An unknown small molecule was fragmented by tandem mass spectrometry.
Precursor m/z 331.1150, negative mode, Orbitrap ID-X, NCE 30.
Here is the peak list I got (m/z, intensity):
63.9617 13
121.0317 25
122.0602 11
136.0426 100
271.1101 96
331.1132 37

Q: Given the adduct [M-H]-, what is the neutral mass? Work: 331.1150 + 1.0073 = 332.1223 Da.
At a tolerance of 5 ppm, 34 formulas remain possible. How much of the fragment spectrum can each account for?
C8H25N6O2PS2 +1.4 ppm, 56%
C14H24N2O3S2 -1.7 ppm, 100%
C12H18F2N6OS -2.4 ppm, 85%
C12H15F3N6O2 +4.3 ppm, 85%
No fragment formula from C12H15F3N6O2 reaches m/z 121.0317, yet C14H24N2O3S2 explains it as C4H9O2S-.
best_formula=C14H24N2O3S2 ppm_error=-1.7 rdbe=4
Candidate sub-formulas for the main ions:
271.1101 C12H19N2O3S-, loss of C2H4S
136.0426 C4H10NO2S-, loss of C10H13NOS
122.0602 C7H8NO-, loss of C7H15NO2S2
121.0317 C4H9O2S-, loss of C10H14N2OS
63.9617 O2S-, loss of C14H23N2OS
Here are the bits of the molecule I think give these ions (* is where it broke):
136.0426 *NS(=O)(=O)CC(C)C
121.0317 *S(=O)(=O)CC(C)C
The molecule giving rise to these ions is CC(C)CS(=O)(=O)NCC(c1ccoc1)N1CCSCC1 (C14H24N2O3S2).
